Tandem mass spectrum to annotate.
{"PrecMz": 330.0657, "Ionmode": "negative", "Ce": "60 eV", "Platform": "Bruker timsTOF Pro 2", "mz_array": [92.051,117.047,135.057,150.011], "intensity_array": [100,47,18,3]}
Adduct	[M-H]-
Formula	C16H14ClN3O3
Smiles	NC(=O)c1ccc(NC(=O)CNC(=O)c2cccc(Cl)c2)cc1
